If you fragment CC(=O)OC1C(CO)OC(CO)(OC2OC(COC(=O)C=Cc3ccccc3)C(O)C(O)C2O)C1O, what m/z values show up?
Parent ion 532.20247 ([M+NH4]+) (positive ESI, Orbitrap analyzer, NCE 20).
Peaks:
97.02824 0.06 C5H5O2+ / 131.04904 0.48 C9H7O+ / 145.04945 0.02 C6H9O4+ / 149.05968 0.19 C9H9O2+ / 205.07091 0.03 C8H13O6+ / 275.09183 0.05 C15H15O5+ / 293.10242 1.00 C15H17O6+ / 311.11319 0.08 C15H19O7+
